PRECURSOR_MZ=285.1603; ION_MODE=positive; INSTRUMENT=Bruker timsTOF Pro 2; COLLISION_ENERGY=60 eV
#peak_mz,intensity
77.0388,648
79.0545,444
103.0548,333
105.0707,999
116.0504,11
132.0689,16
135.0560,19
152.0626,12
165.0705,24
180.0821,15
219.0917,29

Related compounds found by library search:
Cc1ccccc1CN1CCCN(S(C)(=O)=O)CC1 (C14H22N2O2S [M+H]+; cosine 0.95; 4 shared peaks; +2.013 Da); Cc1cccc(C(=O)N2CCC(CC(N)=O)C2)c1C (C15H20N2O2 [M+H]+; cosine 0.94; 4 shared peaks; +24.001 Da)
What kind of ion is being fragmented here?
[M+H]+
What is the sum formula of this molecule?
C17H20N2O2
Identify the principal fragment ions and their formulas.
105.0707 C8H9+; 103.0548 C8H7+; 79.0545 C6H7+; 77.0388 C6H5+
Top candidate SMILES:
COCC(=O)Nc1ccccc1NCc1ccccc1C
Known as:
2-methoxy-N-(2-{[(2-methylphenyl)methyl]amino}phenyl)acetamide
